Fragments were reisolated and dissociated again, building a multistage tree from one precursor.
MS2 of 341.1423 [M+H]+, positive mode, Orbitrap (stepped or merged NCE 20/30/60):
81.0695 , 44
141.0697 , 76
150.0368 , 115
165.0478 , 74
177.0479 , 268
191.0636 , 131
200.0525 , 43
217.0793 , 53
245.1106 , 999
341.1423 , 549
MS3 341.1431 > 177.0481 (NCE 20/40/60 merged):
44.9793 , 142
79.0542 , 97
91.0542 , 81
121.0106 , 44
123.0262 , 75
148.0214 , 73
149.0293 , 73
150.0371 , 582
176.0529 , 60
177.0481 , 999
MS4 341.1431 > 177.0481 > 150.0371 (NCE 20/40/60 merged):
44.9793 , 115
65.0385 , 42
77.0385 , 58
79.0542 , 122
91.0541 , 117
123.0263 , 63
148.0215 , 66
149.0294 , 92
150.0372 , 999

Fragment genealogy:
C18H21N4OS+ -(C9H12N2O)-> C9H9N2S+ -(CHN)-> C8H8NS+
1. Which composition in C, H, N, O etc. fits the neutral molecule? C18H20N4OS
2. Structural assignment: Cc1ccc2nc(N3CCC(COc4cnccn4)CC3)sc2c1
